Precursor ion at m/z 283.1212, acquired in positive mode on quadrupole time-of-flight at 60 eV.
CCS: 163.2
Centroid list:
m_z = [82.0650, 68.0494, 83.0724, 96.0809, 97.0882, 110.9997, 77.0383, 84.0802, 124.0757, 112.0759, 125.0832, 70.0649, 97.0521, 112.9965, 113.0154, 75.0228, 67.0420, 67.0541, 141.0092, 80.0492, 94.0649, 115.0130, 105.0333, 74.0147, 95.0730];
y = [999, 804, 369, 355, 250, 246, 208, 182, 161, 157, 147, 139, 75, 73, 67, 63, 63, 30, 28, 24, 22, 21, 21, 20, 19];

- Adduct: [M+H]+
- What's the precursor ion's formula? C14H20ClN2O2+
- Fragmentation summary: 83.0724 C5H9N+, 82.0650 C5H8N+, 68.0494 C4H6N+
- m/z 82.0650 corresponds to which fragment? C5H8N+
- Which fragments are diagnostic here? 77.0383 = phenyl, 70.0649 = pyrrolinium (proline/pyrrolidine immonium)
- Which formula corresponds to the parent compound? C14H19ClN2O2
- IHD? 6
- Report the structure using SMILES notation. CNCC1CCCN1C(=O)COc1ccccc1Cl
